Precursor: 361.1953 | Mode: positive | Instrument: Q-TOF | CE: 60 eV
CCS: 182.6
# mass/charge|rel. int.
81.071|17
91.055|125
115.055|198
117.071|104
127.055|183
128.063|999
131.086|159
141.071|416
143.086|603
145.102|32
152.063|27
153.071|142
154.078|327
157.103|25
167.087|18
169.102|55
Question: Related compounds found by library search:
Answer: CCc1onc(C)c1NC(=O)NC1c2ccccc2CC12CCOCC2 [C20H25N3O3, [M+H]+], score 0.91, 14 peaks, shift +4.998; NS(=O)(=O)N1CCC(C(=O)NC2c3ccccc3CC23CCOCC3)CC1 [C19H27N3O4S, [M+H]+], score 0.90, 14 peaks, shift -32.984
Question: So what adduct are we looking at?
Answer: [M+H]+
Question: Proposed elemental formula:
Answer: C20H28N2O2S
Question: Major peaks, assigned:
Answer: 143.086 C11H11+, 141.071 C11H9+, 128.063 C10H8+
Question: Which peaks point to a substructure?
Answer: 91.055 = benzyl/tropylium
Question: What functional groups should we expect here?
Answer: urea; thioether; benzene ring
Question: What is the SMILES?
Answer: CCSC1(CNC(=O)NC2c3ccccc3CC23CCOCC3)CC1
